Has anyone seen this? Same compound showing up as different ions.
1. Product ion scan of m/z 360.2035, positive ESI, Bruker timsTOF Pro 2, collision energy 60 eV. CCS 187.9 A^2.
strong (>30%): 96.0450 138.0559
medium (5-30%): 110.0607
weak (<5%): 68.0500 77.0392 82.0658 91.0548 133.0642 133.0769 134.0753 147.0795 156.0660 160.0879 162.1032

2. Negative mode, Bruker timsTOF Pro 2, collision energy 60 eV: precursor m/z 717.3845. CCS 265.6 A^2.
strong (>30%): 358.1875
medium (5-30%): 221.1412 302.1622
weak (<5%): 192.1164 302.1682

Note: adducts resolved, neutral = 359.1962 from 360.2035 as [M+H]+, 359.1959 from 717.3845 as [2M-H]-.
Top-ranked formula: C18H25N5O3. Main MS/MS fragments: from the [M+H]+ precursor, 138.0559 C7H8NO2+, 110.0607 C6H8NO+, 96.0450 C5H6NO+, 82.0658 C5H8N+, 68.0500 C4H6N+. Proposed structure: CCc1nc(C(=O)N2CC(c3nc(COC)n[nH]3)C(C3CC3)C2)c(C)o1.
